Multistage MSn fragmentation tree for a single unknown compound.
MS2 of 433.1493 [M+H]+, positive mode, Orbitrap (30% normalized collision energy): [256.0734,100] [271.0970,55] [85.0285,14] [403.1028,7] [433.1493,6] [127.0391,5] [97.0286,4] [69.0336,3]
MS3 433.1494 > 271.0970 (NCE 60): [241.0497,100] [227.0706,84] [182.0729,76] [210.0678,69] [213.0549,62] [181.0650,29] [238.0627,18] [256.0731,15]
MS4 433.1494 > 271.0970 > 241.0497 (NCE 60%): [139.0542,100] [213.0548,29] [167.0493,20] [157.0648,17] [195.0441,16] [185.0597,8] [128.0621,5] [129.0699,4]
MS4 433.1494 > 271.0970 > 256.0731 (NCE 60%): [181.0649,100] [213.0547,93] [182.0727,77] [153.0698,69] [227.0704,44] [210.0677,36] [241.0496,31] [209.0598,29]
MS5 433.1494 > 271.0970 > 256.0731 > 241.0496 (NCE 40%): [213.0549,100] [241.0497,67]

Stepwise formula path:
C22H25O9+ -(C6H10O5)-> C16H15O4+ -(C2H6)-> C14H9O4+
C22H25O9+ -(C6H10O5)-> C16H15O4+ -(CH3)-> C15H12O4+ -(CH3)-> C14H9O4+
FORMULA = C22H24O9
NP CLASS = Polyketides > Polycyclic aromatic polyketides > Anthraquinones and anthrones
SMILES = COc1c(O)ccc2c1C(=O)c1c(O)cc(C)cc1C2C1OC(CO)C(O)C(O)C1O
NAME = Homonataloin B
